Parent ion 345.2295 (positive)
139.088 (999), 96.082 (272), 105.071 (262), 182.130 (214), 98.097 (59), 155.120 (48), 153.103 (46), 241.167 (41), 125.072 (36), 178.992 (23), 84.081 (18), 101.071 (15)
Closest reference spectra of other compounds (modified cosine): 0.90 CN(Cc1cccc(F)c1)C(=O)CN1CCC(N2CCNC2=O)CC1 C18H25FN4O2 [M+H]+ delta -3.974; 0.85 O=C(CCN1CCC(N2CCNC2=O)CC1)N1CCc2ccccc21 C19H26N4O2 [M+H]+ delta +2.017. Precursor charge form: [M+H]+. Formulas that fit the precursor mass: C14H31F3N4S (+0.2 ppm), C12H28N10S (+0.9 ppm), C19H28N4O2 (+2.9 ppm), C18H32O6 (+6.8 ppm), C16H29F5N2 (-8.3 ppm); 22 CHNOPSFCl formulas within 10 ppm. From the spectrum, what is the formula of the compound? C19H28N4O2. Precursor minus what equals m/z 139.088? C12H18N2O. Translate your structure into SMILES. CC(c1ccccc1)N(C)C(=O)CN1CCC(N2CCNC2=O)CC1. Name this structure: N-methyl-2-[4-(2-oxoimidazolidin-1-yl)piperidin-1-yl]-N-(1-phenylethyl)acetamide. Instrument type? Bruker timsTOF Pro 2. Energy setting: 40 eV. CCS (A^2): 187.3.
